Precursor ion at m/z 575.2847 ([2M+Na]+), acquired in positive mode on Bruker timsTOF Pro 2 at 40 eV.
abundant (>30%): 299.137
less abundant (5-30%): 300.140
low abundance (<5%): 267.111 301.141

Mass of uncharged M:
276.1474
What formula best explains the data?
C15H20N2O3
Rings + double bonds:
7
Identify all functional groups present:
amide, methoxy, carbamate, benzene ring
Suggested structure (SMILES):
COC(=O)NCC(=O)N1CCCC(C)c2ccccc21
